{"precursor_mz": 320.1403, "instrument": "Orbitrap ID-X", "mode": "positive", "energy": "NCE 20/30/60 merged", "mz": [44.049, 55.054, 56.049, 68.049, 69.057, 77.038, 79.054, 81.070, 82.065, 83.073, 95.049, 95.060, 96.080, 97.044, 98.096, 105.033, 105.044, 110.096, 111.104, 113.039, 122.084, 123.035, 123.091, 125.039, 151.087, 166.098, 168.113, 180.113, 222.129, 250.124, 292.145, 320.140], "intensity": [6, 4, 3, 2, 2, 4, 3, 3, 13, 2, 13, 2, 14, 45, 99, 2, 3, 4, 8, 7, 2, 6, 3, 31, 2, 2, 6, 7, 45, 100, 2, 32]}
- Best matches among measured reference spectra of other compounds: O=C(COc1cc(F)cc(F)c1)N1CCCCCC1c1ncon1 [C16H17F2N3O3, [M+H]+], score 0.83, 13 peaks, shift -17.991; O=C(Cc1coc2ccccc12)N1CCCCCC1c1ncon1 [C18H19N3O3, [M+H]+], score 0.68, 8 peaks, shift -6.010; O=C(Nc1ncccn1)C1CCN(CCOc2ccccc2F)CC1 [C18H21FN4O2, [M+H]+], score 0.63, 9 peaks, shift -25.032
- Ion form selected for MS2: [M+H]+
- Formula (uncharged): C16H18FN3O3
- Product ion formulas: 250.124 C14H17FNO2+, 222.129 C13H17FNO+, 125.039 C7H6FO+, 98.096 C6H12N+, 97.044 C6H6F+
- SMILES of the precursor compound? O=C(COc1ccccc1F)N1CCCCCC1c1ncon1
